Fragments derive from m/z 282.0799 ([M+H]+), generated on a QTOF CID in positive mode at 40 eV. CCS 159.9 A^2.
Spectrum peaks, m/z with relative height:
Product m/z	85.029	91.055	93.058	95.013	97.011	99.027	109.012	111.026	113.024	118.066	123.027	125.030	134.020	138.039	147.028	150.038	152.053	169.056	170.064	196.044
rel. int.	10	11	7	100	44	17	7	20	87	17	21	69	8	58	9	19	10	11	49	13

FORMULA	C13H15NO4S
GROUPS	carboxylic acid, amide, morpholine, thiophene
SMILES	O=C(O)C1(C(=O)N2CCOC(c3cccs3)C2)CC1
